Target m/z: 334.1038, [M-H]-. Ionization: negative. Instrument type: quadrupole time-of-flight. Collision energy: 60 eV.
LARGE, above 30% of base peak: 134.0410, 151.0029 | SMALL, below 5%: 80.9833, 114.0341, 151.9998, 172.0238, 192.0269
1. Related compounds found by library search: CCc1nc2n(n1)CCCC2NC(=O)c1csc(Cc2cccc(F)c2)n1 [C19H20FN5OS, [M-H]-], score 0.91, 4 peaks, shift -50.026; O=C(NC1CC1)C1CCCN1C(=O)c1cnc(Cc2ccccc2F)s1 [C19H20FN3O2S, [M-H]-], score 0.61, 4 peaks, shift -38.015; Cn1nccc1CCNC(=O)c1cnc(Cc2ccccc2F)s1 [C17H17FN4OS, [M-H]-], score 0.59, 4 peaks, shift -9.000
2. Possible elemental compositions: C16H18FN3O2S (+2.1 ppm), C16H21N3OS2 (-4.6 ppm), C17H19FNO3P (+7.2 ppm), C14H22ClNO6 (-7.4 ppm), C14H26NO2PS2 (-9.5 ppm); 67 CHNOPSFCl formulas within 10 ppm
3. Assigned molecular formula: C16H18FN3O2S
4. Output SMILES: CC(C)NC(=O)CNC(=O)c1csc(Cc2ccccc2F)n1
